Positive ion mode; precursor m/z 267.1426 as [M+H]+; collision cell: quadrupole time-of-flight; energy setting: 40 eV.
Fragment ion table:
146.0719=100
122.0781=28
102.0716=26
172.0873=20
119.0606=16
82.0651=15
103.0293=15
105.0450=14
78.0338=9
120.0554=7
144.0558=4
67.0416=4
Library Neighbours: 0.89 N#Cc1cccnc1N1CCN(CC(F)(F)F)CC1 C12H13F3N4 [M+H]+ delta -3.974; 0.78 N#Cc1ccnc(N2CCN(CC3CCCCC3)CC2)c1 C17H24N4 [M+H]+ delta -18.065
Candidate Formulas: C8H14N10O (+0.4 ppm), C8H22N6S2 (+2.2 ppm), C13H16F2N4 (+3.8 ppm), C11H22O7 (-4.6 ppm); 14 CHNOPSFCl formulas within 10 ppm
Formula: C13H16F2N4
Fragments: 146.0719 C8H8N3+, 122.0781 C5H10F2N+, 102.0716 C5H9FN+
Smiles: FC(C)(F)CN1CCN(c2ncccc2C#N)CC1
Name: 2-[4-(2,2-difluoropropyl)piperazin-1-yl]pyridine-3-carbonitrile
